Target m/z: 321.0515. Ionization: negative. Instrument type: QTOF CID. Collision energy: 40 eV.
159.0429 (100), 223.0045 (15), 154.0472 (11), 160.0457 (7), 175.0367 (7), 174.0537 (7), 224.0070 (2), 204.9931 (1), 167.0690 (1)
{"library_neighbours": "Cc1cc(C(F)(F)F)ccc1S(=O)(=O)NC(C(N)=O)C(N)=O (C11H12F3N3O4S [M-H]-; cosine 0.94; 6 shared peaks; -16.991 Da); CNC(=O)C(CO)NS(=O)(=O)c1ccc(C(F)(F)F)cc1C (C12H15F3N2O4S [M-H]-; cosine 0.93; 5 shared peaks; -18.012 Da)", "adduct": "[M-H]-", "neutral_mass": "322.0599", "candidate_formulas": "C12H13F3N2O3S (-3.5 ppm), C16H15ClO5 (-6.3 ppm), C8H17Cl2FN4O4 (-7.2 ppm), C17H10F4O2 (-9.1 ppm); 99 CHNOPSFCl formulas within 10 ppm", "formula": "C12H13F3N2O3S", "fragments": "223.0045 C8H6F3O2S-; 159.0429 C8H6F3-", "groups": "amide; sulfonamide; benzene ring; trifluoromethyl", "smiles": "Cc1cc(C(F)(F)F)ccc1S(=O)(=O)NC1(C(N)=O)CC1"}
